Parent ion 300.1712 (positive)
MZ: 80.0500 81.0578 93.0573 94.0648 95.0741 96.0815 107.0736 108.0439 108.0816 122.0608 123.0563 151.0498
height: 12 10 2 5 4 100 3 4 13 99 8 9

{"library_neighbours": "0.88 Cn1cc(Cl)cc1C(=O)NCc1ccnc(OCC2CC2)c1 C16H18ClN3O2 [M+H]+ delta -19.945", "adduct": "[M+H]+", "formula": "C17H21N3O2", "name": "N-{[2-(cyclopropylmethoxy)pyridin-4-yl]methyl}-1,5-dimethyl-1H-pyrrole-2-carboxamide", "smiles": "Cc1ccc(C(=O)NCc2ccnc(OCC3CC3)c2)n1C", "instrument": "Bruker timsTOF Pro 2", "collision_energy": "40 eV", "ccs": "175.9"}
